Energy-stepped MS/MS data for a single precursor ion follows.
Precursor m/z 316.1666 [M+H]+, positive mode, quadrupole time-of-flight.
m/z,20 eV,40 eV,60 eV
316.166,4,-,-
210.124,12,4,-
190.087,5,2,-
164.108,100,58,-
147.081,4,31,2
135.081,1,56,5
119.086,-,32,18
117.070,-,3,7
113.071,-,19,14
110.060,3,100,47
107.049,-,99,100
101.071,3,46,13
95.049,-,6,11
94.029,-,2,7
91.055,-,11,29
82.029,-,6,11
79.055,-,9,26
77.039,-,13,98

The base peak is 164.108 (C10H14NO+) when the collision energy is low and 107.049 (C7H7O+) when it is high.
Q: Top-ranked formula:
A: C17H21N3O3
Q: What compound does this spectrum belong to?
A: 3-methyl-N-[2-(3-methyl-1,2-oxazol-5-yl)ethyl]-2,3,4,5-tetrahydro-1,4-benzoxazepine-4-carboxamide
Q: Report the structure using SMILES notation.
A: Cc1cc(CCNC(=O)N2Cc3ccccc3OCC2C)on1
